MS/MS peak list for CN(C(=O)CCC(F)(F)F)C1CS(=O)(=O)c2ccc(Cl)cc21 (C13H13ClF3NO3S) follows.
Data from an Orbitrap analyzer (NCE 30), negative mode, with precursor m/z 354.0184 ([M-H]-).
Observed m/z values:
peak_mz <- c(123.006, 166.042, 192.022, 215.013, 215.016, 230.004, 230.037, 232.033, 250.043, 252.039)
height <- c(26, 24, 25, 17, 17, 29, 74, 100, 24, 80)
ion <- c("C4H2F3O-", "C9H9ClN-", "C10H7ClNO-", NA, NA, "C9H9ClNO2S-", NA, NA, "C13H10ClFNO-", "C13H9ClF2N-")
